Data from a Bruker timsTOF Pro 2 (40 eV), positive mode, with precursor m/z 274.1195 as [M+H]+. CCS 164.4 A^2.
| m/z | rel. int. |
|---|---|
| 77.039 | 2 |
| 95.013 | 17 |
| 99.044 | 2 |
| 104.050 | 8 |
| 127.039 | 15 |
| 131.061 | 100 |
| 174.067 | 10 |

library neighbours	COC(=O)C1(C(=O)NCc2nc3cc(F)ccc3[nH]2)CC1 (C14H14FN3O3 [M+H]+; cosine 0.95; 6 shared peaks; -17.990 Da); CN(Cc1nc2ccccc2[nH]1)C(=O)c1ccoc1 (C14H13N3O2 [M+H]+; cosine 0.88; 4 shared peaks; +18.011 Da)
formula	C14H15N3O3
smiles	COC(=O)C1(C(=O)NCc2nc3ccccc3[nH]2)CC1
